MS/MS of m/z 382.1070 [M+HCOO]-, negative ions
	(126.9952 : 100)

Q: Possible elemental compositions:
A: C17H20ClNO4 (+2.1 ppm), C12H20ClF4NO3 (+6.0 ppm), C14H24ClNO4S (-7.9 ppm); 67 CHNOPSFCl formulas within 10 ppm
Q: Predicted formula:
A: C17H20ClNO4
Q: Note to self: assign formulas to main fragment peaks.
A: 126.9952 C6H4ClO-
Q: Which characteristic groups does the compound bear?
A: amide, alcohol, benzene ring, furan, aryl chloride
Q: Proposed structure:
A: O=C(NCC(CC)Oc1ccccc1Cl)c1oc(CO)cc1C
Q: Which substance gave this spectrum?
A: N-[2-(2-chlorophenoxy)butyl]-5-(hydroxymethyl)-3-methylfuran-2-carboxamide
Q: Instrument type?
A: Bruker timsTOF Pro 2
Q: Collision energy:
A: 40 eV
Q: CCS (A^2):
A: 190.3
